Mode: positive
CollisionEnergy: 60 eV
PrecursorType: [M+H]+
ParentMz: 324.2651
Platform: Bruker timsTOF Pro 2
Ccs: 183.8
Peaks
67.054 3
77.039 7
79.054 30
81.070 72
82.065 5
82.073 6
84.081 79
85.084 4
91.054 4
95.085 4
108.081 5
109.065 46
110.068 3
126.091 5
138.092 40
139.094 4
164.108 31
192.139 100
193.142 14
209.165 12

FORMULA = C18H33N3O2
SMILES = CC1CN(CC2CCCN2C(=O)C2CCCC(N)C2)CC(C)O1
